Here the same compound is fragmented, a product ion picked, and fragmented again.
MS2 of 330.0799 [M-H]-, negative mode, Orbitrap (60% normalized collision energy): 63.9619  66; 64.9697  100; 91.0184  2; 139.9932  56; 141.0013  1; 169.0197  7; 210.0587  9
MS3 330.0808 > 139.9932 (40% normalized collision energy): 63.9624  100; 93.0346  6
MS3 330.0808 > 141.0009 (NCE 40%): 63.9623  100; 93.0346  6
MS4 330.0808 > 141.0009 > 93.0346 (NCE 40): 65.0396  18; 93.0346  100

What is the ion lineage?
C17H16NO4S- -(C11H12NO2)-> C6H4O2S-
C17H16NO4S- -(C11H11NO2)-> C6H5O2S- -(OS)-> C6H5O-
Candidate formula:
C17H17NO4S
Q: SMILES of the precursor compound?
CN(C1CCc2ccccc21)S(=O)(=O)c1ccc(C(=O)O)cc1
